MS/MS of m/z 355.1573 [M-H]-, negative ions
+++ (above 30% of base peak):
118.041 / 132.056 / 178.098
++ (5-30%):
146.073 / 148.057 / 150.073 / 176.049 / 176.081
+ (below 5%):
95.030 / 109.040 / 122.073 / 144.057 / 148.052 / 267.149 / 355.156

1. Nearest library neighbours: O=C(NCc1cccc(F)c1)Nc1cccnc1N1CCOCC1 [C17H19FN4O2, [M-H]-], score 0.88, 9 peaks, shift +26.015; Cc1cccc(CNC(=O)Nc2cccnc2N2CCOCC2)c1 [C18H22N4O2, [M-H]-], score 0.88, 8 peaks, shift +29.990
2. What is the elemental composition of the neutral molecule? C19H21FN4O2
3. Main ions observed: 178.098 C9H12N3O-; 132.056 C7H6N3-; 118.041 C6H4N3-
4. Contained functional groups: urea, benzene ring, pyridine, morpholine, aryl fluoride
5. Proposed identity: 3-[(1R,2S)-2-(3-fluorophenyl)cyclopropyl]-1-[2-(morpholin-4-yl)pyridin-3-yl]urea
6. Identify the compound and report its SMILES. c1c(F)cccc1C1CC1NC(=O)Nc1cccnc1N1CCOCC1
7. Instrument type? Bruker timsTOF Pro 2
8. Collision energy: 20/40/60 eV combined
9. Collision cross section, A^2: 200.6
